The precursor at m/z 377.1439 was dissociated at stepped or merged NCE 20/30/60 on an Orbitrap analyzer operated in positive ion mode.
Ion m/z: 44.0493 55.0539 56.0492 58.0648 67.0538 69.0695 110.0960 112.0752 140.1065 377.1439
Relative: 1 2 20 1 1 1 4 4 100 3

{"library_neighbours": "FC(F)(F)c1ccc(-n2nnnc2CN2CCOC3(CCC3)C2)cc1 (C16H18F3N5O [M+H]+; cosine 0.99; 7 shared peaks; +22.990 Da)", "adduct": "[M+H]+", "neutral_mass": "376.1369", "formula": "C18H21FN4O2S", "smiles": "O=C(NCc1ccc(F)cc1)c1nnc(CN2CCOC3(CCC3)C2)s1"}
